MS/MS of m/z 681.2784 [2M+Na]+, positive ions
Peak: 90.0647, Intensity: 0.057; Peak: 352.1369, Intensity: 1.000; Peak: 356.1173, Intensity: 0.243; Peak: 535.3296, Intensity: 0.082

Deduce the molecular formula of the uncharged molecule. C19H23NO2S. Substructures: amide; phenol; benzene ring; pyrrolidine; thiophene. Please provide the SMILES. C1CCC(c2ccc(C)s2)N1C(=O)CCCc1ccc(O)cc1. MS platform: Bruker timsTOF Pro 2. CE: 60 eV. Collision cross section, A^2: 239.3.
